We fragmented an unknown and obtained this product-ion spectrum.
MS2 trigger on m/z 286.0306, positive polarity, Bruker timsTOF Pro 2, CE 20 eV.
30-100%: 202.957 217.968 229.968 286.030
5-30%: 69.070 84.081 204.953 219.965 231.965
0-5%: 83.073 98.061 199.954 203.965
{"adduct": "[M+H-CH3OH]+", "neutral_mass": "317.0489", "precursor_ion": "C12H13ClNO3S+", "fragments": "229.968 C8H5ClNO3S+, 217.968 C7H5ClNO3S+, 202.957 C7H4ClO3S+", "formula": "C13H16ClNO4S", "smiles": "C1CCCCN1S(=O)(=O)c1cc(Cl)ccc1C(=O)OC"}
